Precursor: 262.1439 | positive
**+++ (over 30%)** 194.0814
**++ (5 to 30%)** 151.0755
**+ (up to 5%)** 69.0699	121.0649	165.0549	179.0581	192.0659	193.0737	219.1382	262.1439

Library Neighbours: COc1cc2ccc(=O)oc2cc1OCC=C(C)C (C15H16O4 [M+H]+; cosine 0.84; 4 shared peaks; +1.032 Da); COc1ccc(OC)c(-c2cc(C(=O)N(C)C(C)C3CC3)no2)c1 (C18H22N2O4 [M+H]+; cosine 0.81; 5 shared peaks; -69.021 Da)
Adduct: [M+H]+
Formula: C15H19NO3
Fragments: 194.0814 C10H12NO3+, 151.0755 C9H11O2+
Neutral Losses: C5H8 (isoprene (C5H8)) to 194.0814
Class: Isoindolines
Smiles: COc1c(C)c(OCC=C(C)C)cc2c1CNC2=O
Name: Zinnimidine
Reported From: Alternaria porri, Alternaria cichorii
Instrument: Orbitrap ID-X
Collision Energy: NCE 30
